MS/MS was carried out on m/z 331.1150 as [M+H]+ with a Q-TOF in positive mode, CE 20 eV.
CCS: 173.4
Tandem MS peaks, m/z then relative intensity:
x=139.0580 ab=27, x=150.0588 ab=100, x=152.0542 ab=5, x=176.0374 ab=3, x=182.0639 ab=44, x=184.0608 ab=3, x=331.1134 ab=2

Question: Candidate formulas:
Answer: C14H22N2O3S2 (+1.6 ppm), C13H18N2O8 (+4.3 ppm), C14H16F6O2 (+6.9 ppm), C12H21F3N2OS2 (+9.0 ppm); 70 CHNOPSFCl formulas within 10 ppm
Question: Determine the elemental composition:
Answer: C14H22N2O3S2
Question: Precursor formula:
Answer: C14H23N2O3S2+
Question: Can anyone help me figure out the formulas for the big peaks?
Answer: 182.0639 C9H12NOS+; 176.0374 C6H10NO3S+; 152.0542 C8H10NS+; 150.0588 C5H12NO2S+; 139.0580 C8H11S+
Question: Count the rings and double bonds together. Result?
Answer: 5
Question: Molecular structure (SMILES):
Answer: CC1CN(C(=O)NCC(C)(C)c2cccs2)CCS1(=O)=O
